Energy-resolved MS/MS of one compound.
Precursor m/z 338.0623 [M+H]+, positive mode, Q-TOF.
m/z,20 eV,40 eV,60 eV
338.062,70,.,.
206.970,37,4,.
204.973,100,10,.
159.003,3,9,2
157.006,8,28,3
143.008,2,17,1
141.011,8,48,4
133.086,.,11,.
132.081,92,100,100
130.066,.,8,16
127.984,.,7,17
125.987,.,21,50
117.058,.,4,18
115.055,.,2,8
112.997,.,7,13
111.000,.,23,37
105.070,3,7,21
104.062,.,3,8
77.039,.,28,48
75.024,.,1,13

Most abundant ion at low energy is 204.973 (C7H6ClO3S+); at high energy it is 132.081 (C9H10N+).
1. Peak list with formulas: 204.973 C7H6ClO3S+, 141.011 C7H6ClO+, 132.081 C9H10N+, 130.066 C9H8N+, 125.987 C6H3ClO+, 117.058 C8H7N+, 111.000 C6H4Cl+, 105.070 C8H9+
2. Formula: C16H16ClNO3S
3. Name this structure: 2-(4-chloro-3-methoxybenzenesulfonyl)-1,2,3,4-tetrahydroisoquinoline
4. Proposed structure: c1cccc2c1CCN(S(=O)(=O)c1ccc(Cl)c(OC)c1)C2
